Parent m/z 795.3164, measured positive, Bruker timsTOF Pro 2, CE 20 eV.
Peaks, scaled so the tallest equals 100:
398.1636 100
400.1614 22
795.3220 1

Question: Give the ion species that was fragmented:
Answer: [2M+H]+
Question: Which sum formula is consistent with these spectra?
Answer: C22H24ClN3O2
Question: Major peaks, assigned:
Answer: 398.1636 C22H25ClN3O2+
